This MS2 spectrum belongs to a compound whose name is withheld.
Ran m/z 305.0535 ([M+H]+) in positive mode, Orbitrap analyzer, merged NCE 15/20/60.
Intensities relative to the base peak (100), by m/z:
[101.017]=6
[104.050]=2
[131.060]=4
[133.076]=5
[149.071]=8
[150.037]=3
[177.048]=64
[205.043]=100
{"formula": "C13H12N4OS2", "smiles": "Cc1cc(C)c(C#N)c(SCC(=O)Nc2nccs2)n1"}
